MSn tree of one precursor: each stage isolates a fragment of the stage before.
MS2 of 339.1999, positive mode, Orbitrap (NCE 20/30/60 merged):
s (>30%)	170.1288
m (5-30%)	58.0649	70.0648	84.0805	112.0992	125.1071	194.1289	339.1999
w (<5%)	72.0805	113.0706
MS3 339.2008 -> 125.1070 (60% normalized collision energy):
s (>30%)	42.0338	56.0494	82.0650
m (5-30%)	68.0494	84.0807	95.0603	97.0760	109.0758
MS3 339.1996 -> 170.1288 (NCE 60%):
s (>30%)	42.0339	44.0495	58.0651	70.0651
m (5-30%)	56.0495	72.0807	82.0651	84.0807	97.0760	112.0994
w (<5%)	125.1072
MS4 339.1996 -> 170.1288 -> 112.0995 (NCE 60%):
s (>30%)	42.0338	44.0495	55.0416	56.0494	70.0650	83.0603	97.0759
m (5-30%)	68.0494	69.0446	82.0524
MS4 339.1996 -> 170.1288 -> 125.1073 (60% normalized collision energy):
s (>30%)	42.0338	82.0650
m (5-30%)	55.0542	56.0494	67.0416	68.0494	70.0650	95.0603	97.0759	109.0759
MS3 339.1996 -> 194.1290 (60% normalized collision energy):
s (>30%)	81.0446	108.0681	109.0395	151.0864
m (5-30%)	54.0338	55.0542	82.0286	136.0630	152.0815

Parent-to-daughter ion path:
C14H26F3N4O2+ -(C7H13F3N2O2)-> C7H13N2+
C14H26F3N4O2+ -(C6H10F3NO)-> C8H16N3O+ -(C2H4NO)-> C6H12N2+
C14H26F3N4O2+ -(C6H10F3NO)-> C8H16N3O+ -(CH3NO)-> C7H13N2+
C14H26F3N4O2+ -(C4H10F3NO)-> C10H16N3O+
ADDUCT: [M+H]+
FORMULA: C14H25F3N4O2
SMILES: CN1CCN(C)C(CNC(=O)N2CCC(O)(C(F)(F)F)CC2)C1
